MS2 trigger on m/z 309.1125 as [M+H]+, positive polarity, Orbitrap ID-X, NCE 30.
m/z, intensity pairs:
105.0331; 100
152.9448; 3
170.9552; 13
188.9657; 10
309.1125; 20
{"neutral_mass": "308.1049", "formula": "C19H16O4", "fragments": "105.0331 C7H5O+", "smiles": "C(C)c1cc2c(C)cc(=O)oc2cc1OC(=O)c1ccccc1", "name": "6-ethyl-4-methyl-2-oxo-2H-chromen-7-yl benzoate"}
